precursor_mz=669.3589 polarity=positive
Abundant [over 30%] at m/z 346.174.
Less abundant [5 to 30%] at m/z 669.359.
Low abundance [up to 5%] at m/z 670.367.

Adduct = [2M+Na]+
Formula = C16H25N3O4
Precursor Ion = C32H50N6NaO8+
Fragments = 346.174 C16H25N3NaO4+
Instrument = Bruker timsTOF Pro 2
Collision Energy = 20 eV
Ccs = 251.8
